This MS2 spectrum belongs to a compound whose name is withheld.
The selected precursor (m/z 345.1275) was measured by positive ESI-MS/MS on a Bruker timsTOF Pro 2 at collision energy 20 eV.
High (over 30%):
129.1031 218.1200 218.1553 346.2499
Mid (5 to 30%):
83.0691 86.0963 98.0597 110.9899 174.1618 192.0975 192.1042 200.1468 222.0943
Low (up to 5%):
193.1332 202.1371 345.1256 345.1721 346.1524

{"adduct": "[M+H]+", "fragments": "193.1332 C11H17N2O+; 110.9899 C5H3OS+; 98.0597 C5H8NO+", "formula": "C18H20N2O3S", "rdbe": "10", "groups": "amide; benzene ring; thiophene", "smiles": "CC(NC(=O)c1cccs1)c1ccc(OCC(=O)NC2CC2)cc1"}
